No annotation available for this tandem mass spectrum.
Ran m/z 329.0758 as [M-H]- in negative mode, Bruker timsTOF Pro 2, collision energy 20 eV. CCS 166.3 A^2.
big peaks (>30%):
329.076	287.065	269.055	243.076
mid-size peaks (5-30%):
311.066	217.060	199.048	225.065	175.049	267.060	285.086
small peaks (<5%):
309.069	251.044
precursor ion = C14H12F3N2O4-
formula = C14H13F3N2O4
rdbe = 8
groups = carboxylic acid, amide, benzene ring, trifluoromethyl
name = rac-(1R,2R)-2-{[2-acetamido-5-(trifluoromethyl)phenyl]carbamoyl}cyclopropane-1-carboxylic acid
smiles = CC(=O)Nc1ccc(C(F)(F)F)cc1NC(=O)C1CC1C(=O)O
